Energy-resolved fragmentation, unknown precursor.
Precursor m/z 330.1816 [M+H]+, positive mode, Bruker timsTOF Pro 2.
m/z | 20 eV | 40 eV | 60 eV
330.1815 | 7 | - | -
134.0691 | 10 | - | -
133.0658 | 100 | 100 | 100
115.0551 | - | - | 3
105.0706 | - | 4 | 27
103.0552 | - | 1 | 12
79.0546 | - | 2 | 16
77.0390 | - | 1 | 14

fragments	133.0658 C9H9O+; 105.0706 C8H9+; 103.0552 C8H7+; 79.0546 C6H7+; 77.0390 C6H5+
formula	C18H23N3O3
smiles	n1c(C)noc1CC1(O)CCCN(Cc2ccc3c(c2)CCO3)C1
